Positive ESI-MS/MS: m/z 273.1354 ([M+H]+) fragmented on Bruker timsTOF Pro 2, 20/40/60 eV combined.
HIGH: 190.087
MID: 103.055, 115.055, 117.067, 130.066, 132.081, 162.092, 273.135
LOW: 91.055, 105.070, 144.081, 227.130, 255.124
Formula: C14H16N4O2
Smiles: Cn1ncnc1CN1Cc2ccccc2C(C(=O)O)C1
